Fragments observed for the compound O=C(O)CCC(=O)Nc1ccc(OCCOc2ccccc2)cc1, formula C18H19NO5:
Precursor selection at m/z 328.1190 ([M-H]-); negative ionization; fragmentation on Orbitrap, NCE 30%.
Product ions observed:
strong (>30%): 99.008 [C4H3O3-] 163.063 310.107 [C18H16NO4-]
medium (5-30%): 93.034 [C6H5O-] 107.037 [C6H5NO-] 134.024 [C7H4NO2-] 189.042 [C10H7NO3-] 284.128 [C17H18NO3-] 328.118 [C18H18NO5-]
weak (<5%): 55.018 [C3H3O-] 161.047 [C9H7NO2-] 207.052 [C10H9NO4-]
